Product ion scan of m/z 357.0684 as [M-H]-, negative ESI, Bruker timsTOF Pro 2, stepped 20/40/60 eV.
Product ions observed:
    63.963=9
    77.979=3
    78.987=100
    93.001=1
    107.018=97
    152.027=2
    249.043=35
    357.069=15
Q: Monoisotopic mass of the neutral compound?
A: 358.0754
Q: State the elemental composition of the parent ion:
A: C15H18ClN2O4S-
Q: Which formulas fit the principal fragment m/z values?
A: 249.043 C12H10ClN2O2-; 107.018 C3H7O2S-; 78.987 CH3O2S-
Q: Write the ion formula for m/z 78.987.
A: CH3O2S-
Q: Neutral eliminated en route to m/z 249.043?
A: C3H8O2S
Q: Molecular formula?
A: C15H19ClN2O4S
Q: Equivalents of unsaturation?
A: 7
Q: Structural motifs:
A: amide, lactam, benzene ring, aryl chloride
Q: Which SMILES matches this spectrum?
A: CCS(=O)(=O)CC(=O)NC1CCCN(c2ccccc2Cl)C1=O
Q: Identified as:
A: N-[1-(2-chlorophenyl)-2-oxopiperidin-3-yl]-2-(ethanesulfonyl)acetamide
